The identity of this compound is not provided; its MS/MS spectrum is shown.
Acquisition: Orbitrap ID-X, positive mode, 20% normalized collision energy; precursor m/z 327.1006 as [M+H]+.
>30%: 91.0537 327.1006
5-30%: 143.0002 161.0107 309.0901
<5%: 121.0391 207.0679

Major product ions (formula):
309.0901 C17H14ClN4+, 143.0002 C5H4ClN2O+, 91.0537 C7H7+
What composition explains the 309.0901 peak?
C17H14ClN4+
Observed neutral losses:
H2O (water) to 309.0901
Which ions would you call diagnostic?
91.0537 = benzyl/tropylium
From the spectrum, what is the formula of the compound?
C17H15ClN4O
Functional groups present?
amide; benzene ring; pyridine; pyrazole; aryl chloride
Translate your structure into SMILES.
n1c(C(=O)N(Cc2ccccc2)c2ccccn2)c(Cl)cn1C
